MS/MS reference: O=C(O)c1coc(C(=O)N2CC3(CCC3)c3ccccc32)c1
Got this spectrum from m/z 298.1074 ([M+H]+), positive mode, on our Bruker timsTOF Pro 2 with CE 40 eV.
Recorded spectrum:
| mz | Relative |
| :-: | :-: |
| 92.998 | 132 |
| 111.007 | 26 |
| 117.058 | 26 |
| 120.992 | 123 |
| 125.024 | 30 |
| 130.066 | 257 |
| 139.003 | 999 |
| 158.060 | 39 |
| 270.076 | 86 |
Ion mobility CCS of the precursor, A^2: 169.1
